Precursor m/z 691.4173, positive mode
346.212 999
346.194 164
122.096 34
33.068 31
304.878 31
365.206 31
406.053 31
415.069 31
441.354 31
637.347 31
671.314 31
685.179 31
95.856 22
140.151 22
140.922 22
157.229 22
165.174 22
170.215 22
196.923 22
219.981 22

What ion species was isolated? [2M+H]+. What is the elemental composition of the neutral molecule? C19H27N3O3. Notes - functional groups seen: amide, methoxy, aniline nitrogen, benzene ring. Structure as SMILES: COCC(=O)NC1CN(C(=O)c2ccc(N3CCCCCC3)cc2)C1. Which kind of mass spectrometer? Bruker timsTOF Pro 2. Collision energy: 20 eV. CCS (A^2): 262.0.
